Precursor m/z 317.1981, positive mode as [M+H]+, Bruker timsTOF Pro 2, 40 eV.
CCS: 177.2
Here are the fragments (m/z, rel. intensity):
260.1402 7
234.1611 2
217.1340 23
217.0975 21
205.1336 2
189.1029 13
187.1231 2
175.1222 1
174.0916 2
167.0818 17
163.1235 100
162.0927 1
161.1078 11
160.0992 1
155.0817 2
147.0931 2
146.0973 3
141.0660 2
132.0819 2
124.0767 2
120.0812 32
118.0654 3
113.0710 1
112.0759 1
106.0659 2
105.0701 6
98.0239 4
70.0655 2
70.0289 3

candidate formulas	C8H26FN8O2P (+2.5 ppm), C17H24N4O2 (+2.8 ppm), C10H21FN10O (+7.7 ppm), C12H22F2N8 (-8.6 ppm); 19 CHNOPSFCl formulas within 10 ppm
formula	C17H24N4O2
fragments	217.1340 C13H17N2O+; 163.1235 C10H15N2+; 120.0812 C8H10N+
groups	amide; aniline nitrogen; urea; benzene ring; piperazine
smiles	O=C(NCCC(=O)N1CCN(c2ccccc2)CC1)NC1CC1
